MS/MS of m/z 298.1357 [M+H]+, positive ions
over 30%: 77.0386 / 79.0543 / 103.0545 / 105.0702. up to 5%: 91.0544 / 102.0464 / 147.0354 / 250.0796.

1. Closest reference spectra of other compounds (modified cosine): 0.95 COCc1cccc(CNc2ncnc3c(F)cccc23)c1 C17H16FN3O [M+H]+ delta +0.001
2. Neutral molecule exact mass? 297.1277
3. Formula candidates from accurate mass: C11H24ClN3O2S (+2.2 ppm), C17H16FN3O (+2.3 ppm), C16H21ClFNO (-3.9 ppm); 26 CHNOPSFCl formulas within 10 ppm
4. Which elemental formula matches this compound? C17H16FN3O
5. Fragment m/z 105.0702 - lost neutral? C9H8FN3O
6. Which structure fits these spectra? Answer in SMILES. COCc1cccc(CNc2ncnc3ccc(F)cc23)c1
7. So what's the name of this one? 6-fluoro-N-{[3-(methoxymethyl)phenyl]methyl}quinazolin-4-amine
8. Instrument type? Bruker timsTOF Pro 2
9. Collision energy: 60 eV
10. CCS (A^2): 173.3
